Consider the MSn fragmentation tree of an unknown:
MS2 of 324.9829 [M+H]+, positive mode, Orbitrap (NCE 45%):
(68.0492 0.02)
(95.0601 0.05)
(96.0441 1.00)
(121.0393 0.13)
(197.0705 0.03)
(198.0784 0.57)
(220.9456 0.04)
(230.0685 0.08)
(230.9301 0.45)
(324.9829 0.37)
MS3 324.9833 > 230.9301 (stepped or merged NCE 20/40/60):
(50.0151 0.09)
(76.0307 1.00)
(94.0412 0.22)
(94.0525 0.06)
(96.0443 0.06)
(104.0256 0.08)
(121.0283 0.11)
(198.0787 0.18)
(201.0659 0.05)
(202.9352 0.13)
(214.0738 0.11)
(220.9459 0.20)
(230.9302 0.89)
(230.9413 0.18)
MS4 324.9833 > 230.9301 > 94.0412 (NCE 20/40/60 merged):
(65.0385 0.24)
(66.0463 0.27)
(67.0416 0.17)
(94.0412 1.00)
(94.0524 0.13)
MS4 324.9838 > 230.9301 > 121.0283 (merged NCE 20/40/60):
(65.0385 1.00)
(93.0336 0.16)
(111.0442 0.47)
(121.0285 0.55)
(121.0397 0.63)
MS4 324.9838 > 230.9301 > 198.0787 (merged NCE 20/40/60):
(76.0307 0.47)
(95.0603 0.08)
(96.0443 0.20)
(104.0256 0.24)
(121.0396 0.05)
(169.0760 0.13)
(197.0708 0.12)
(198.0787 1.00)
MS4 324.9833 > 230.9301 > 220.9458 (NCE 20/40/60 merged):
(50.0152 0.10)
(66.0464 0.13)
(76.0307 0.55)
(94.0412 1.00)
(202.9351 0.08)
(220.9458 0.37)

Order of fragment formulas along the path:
C12H10IN2O+ -(C5H6N2)-> C7H4IO+
- What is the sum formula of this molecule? C12H9IN2O
- Name: 3-iodo-N-(pyridin-3-yl)benzamide
- Identify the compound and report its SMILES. c1ncccc1NC(=O)c1cccc(I)c1
